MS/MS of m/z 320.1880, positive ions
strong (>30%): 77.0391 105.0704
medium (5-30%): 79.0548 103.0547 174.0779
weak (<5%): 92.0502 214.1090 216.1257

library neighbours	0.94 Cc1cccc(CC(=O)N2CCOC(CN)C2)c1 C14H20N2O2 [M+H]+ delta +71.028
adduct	[M+H]+
neutral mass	319.1797
formula	C19H21N5
fragments	105.0704 C8H9+; 79.0548 C6H7+; 77.0391 C6H5+
smiles	c1(-c2ccccn2)nnc(N2CCCC2)n1Cc1ccccc1C
instrument	Bruker timsTOF Pro 2
collision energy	60 eV
ccs	174.8
